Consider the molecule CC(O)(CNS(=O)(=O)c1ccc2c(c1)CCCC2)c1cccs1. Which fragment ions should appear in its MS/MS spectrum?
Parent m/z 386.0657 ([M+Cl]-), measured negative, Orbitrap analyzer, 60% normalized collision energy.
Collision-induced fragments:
strong (>30%): 195.0475 266.0845 [C13H16NO3S-] 82.9955 [C4H3S-]
medium (5-30%): 210.0583 63.9618 [O2S-] 64.9697 [HO2S-]
